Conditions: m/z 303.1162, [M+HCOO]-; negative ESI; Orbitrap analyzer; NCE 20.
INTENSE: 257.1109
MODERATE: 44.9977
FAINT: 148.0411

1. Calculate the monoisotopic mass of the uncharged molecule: 258.1180
2. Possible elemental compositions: C12H16F2N2O2 (+0.1 ppm), C17H19Cl (+1.8 ppm), C13H20FO2P (-1.9 ppm); 8 CHNOPSFCl formulas within 5 ppm
3. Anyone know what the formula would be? C12H16F2N2O2
4. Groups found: amide, primary amine, benzene ring
5. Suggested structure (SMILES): Cc1ccc(NC(=O)C(C)N)cc1OCC(F)F
